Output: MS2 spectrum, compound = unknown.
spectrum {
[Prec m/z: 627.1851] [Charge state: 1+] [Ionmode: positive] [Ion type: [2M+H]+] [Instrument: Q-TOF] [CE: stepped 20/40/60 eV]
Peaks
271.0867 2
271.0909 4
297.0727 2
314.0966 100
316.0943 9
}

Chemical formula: C16H15N3O2S. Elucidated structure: CC(C)c1csc2nc(-c3cccc(C(N)=O)c3)[nH]c(=O)c12. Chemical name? 3-[4-oxo-5-(propan-2-yl)-3H,4H-thieno[2,3-d]pyrimidin-2-yl]benzamide.
